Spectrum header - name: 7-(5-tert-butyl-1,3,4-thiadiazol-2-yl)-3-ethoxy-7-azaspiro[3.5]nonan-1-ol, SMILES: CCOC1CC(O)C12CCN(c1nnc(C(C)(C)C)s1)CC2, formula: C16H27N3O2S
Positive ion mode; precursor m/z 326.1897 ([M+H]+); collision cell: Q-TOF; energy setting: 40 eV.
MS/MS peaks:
-----
170.075 (1.000) = C7H12N3S+,
326.190 (0.530) = C16H28N3O2S+,
254.132 (0.433) = C12H20N3OS+,
141.049 (0.207) = C6H9N2S+,
280.148 (0.190) = C14H22N3OS+,
252.153 (0.141) = C13H22N3S+,
282.161 (0.115) = C14H24N3OS+,
236.122 (0.099) = C12H18N3S+
-----
CCS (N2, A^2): 182.2
